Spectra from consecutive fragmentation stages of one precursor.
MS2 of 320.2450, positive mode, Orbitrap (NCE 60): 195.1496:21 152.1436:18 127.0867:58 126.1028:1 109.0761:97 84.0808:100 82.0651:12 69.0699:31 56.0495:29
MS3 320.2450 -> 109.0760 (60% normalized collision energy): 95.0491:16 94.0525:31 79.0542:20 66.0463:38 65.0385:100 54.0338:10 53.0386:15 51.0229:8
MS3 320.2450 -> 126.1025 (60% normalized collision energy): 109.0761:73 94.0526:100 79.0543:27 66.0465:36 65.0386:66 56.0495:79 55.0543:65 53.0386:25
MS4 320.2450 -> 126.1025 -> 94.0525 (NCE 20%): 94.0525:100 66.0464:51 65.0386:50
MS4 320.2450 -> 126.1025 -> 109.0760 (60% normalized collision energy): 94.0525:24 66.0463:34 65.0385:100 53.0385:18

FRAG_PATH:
C17H30N5O+ -(C11H21N3O)-> C6H9N2+
C17H30N5O+ -(C11H18N2O)-> C6H12N3+ -(CH6N)-> C5H6N2+
C17H30N5O+ -(C11H18N2O)-> C6H12N3+ -(H3N)-> C6H9N2+
Adduct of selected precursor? [M+H]+
Candidate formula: C17H29N5O
Give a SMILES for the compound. CCc1cc(CNC(=O)NC2CCN(C3CCCC3)CC2)[nH]n1
